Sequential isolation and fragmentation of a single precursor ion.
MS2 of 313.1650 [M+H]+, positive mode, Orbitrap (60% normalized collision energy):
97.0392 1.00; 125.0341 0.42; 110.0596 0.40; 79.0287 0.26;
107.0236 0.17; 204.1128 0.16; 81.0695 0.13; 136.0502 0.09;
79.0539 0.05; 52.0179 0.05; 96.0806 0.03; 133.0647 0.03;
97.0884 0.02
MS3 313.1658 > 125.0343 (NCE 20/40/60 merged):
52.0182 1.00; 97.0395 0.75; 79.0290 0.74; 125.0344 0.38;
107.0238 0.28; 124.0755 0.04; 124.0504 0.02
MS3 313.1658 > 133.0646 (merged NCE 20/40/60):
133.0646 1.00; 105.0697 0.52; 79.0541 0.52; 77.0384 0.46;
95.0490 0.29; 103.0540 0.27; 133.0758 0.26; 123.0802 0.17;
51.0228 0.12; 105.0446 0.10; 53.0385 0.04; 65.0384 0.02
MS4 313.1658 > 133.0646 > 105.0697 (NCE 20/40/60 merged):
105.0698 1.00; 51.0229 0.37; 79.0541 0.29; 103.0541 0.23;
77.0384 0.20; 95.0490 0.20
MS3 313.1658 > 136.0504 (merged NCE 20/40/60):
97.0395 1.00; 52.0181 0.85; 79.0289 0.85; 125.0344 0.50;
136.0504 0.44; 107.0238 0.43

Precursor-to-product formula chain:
C17H21N4O2+ -(C8H12N4O)-> C9H9O+ -(CO)-> C8H9+
C17H21N4O2+ -(C11H15NO)-> C6H6N3O+
Which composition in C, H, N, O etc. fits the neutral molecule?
C17H20N4O2
Give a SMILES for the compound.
Cc1cnccc1OCC1CCN(C(=O)c2cnccn2)CC1
